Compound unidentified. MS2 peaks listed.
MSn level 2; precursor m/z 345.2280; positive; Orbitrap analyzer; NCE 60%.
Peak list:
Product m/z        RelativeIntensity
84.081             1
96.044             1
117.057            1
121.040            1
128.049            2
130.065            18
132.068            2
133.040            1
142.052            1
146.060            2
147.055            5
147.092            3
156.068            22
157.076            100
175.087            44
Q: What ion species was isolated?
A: [M+H]+
Q: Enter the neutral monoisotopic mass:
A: 344.2212
Q: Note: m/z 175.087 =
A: C10H11N2O+
Q: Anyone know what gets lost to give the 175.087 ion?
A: C9H18N2O
Q: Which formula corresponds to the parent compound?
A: C19H28N4O2
Q: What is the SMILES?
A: CC(C)C(=O)NC1CCCN(C(=O)c2cccnc2N2CCCC2)C1
